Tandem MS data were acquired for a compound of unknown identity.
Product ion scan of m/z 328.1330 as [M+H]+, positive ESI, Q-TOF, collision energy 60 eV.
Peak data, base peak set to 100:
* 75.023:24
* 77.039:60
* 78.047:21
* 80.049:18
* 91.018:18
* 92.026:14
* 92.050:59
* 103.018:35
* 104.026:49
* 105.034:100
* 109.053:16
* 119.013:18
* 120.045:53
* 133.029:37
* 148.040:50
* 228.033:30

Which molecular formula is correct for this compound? C14H21N3O4S. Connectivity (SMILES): CNS(=O)(=O)c1cc(C(=O)N2CCNC(C)C2)ccc1OC.
